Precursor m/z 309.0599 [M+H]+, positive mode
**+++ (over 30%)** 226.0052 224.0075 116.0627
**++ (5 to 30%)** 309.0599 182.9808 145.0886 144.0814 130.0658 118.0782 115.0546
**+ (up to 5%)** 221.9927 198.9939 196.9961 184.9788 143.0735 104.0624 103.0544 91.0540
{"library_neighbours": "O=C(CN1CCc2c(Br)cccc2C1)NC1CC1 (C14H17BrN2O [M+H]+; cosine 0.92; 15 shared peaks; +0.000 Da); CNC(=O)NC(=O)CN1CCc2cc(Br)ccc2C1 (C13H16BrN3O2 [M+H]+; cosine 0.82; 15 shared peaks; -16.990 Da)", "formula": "C14H17BrN2O", "fragments": "224.0075 C10H11BrN+, 144.0814 C10H10N+, 116.0627 C9H8+", "smiles": "O=C(CN1CCc2cc(Br)ccc2C1)NC1CC1", "instrument": "Bruker timsTOF Pro 2", "collision_energy": "20/40/60 eV combined", "ccs": "167.1"}
